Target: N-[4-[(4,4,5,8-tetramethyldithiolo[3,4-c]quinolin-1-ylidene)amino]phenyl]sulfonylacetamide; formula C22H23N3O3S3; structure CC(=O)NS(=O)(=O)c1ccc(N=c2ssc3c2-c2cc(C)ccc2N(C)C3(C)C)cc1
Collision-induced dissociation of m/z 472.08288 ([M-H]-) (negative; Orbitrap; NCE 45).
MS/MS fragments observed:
472.08246 [5] (C22H22N3O3S3-)
442.03394 [83] (C20H16N3O3S3-)
367.09235 [12]
351.09790 [34] (C20H19N2S2-)
337.04608 [100]
336.99905 [3]
333.10660 [3]
321.05100 [45]
243.09495 [53]
223.01741 [14]
213.04814 [23]
150.00166 [3] (C7H4NOS-)
123.99833 [7]
120.98360 [5] (C2H3NO3S-)
118.02940 [60]
79.95695 [7] (O3S-)
57.97543 [3]
